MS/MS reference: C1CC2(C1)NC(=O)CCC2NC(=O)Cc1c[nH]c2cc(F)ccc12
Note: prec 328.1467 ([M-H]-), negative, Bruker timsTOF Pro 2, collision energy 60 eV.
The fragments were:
**>30%** 146.041 [C9H5FN-] 148.058 [C9H7FN-]
**5-30%** 135.056 [C7H7N2O-] 174.039
**<5%** 80.013 [C4H2NO-] 95.029 125.070
